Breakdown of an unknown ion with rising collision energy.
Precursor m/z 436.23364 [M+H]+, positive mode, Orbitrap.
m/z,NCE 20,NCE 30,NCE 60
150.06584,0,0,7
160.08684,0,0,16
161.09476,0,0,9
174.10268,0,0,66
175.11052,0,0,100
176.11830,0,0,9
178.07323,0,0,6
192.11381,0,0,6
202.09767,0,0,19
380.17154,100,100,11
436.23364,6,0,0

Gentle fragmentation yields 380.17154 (C20H22N5O3+) as the main ion, while stronger fragmentation makes 175.11052 (C10H13N3+) the main ion.
{"formula": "C24H29N5O3", "smiles": "Cc1nn(C(C)(C)C)c2nc(C(C)C)cc(C(=O)Nc3ccc4c(c3)OCC(=O)N4C)c12"}
